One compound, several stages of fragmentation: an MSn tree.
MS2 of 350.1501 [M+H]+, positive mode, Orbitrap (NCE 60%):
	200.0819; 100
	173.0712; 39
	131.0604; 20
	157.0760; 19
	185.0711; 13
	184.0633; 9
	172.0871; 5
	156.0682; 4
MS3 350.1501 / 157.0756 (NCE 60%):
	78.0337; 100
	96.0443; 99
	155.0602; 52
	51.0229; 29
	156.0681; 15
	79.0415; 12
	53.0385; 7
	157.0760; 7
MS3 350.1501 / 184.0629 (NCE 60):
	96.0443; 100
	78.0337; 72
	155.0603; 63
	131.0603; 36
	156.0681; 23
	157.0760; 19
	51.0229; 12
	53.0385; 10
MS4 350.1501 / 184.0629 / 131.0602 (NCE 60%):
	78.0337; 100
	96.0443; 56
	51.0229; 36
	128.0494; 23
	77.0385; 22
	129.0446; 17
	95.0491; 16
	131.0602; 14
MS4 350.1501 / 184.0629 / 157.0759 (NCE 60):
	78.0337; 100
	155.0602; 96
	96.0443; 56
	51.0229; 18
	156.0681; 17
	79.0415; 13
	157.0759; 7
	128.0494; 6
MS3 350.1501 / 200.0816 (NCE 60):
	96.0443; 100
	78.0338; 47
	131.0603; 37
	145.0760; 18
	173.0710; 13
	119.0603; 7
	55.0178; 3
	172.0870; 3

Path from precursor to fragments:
C20H20N3O3+, minus C10H11NO3 gives C10H9N2+
C20H20N3O3+, minus C9H12NO2 gives C11H8N2O+, minus C3HO gives C8H7N2+
C20H20N3O3+, minus C9H10O2 gives C11H10N3O+
FORMULA	C20H19N3O3
SMILES	CC(Oc1ccccc1)C(=O)N1CCc2nc3ccccn3c(=O)c2C1
